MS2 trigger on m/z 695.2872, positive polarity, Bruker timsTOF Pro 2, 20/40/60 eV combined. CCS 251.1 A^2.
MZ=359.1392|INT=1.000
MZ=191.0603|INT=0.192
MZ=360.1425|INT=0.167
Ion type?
[2M+Na]+
Monoisotopic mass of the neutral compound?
336.1485
Best-fit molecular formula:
C17H21FN2O4
